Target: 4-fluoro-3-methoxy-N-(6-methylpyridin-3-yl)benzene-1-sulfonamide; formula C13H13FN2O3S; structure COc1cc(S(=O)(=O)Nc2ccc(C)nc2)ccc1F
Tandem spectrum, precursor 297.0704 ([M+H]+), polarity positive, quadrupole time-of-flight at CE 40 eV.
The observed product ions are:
**s (above 30% of base peak)** 81.057 108.069 [C6H8N2+]
**m (5-30%)** 80.050 [C5H6N+]
**w (below 5%)** 107.061 [C6H7N2+]
